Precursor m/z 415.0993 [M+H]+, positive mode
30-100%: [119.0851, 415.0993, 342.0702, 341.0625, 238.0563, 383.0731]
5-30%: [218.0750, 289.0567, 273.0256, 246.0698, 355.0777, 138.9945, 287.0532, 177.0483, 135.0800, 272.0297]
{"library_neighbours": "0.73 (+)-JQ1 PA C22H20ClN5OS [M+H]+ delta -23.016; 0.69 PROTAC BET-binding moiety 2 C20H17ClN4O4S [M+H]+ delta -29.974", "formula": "C20H19ClN4O2S", "precursor_ion": "C20H20ClN4O2S+", "class": "Thienodiazepines", "smiles": "COC(=O)CC1N=C(c2ccc(Cl)cc2)c2c(sc(C)c2C)-n2c(C)nnc21", "instrument": "Orbitrap ID-X", "collision_energy": "stepped or merged NCE 20/45/60"}
